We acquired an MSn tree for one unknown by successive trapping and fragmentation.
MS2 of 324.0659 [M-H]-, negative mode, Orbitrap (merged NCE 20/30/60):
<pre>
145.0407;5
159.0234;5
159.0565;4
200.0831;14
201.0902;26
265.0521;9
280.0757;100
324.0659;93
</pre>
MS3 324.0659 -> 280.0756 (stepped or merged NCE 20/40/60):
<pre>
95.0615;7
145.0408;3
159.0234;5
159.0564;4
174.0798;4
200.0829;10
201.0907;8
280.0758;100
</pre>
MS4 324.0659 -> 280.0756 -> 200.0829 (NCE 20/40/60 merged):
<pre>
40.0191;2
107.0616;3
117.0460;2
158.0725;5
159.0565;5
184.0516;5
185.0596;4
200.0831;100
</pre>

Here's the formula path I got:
C13H14N3O5S- -(CO2)-> C12H14N3O3S-
1. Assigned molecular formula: C13H15N3O5S
2. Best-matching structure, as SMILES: COc1ccc(C(=O)O)c(NS(=O)(=O)c2cn(C)nc2C)c1
